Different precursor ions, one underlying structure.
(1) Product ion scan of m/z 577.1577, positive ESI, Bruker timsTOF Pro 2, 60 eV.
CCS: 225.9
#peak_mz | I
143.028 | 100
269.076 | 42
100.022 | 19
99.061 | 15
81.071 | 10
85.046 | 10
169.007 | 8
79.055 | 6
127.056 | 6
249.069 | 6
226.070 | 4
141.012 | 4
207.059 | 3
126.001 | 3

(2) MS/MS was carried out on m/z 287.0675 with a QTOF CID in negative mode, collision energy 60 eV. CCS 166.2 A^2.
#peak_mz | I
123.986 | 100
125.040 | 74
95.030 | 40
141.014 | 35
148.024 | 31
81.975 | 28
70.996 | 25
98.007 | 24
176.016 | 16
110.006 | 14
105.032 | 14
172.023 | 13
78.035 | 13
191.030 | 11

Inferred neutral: 288.0752 from 577.1577 as [2M+H]+, 288.0748 from 287.0675 as [M-H]-
What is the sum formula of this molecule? C12H14F2N2O2S
Which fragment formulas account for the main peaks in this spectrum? from the [2M+H]+ precursor, 143.028 C5H7N2OS+, 100.022 C4H6NS+, 99.061 C6H8F+, 85.046 C5H6F+, 81.071 C6H9+
Report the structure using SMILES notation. NC(=O)c1cc(NC(=O)CC2CCCC2(F)F)cs1
